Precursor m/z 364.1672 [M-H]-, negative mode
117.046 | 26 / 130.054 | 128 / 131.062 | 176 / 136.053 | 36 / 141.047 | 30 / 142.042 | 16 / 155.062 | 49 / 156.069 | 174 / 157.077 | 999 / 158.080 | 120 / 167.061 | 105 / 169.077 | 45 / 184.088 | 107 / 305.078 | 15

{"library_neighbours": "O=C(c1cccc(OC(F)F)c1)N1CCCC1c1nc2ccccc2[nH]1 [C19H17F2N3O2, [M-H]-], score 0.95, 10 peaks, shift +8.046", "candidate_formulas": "C21H23N3O3 (+1.5 ppm), C10H26ClF2N7O3 (-2.5 ppm), C16H32ClN3S2 (+5.1 ppm), C15H28ClN3O5 (+7.5 ppm), C11H26F3N5O3S (+9.9 ppm); 56 CHNOPSFCl formulas within 10 ppm", "formula": "C21H23N3O3", "fragments": "184.088 C11H10N3-, 167.061 C11H7N2-, 157.077 C10H9N2-, 131.062 C8H7N2-, 130.054 C8H6N2-", "smiles": "COc1cc(C(=O)N2CCCC2c2nc3ccccc3[nH]2)cc(OC)c1C", "instrument": "Bruker timsTOF Pro 2", "collision_energy": "60 eV", "ccs": "191.2"}
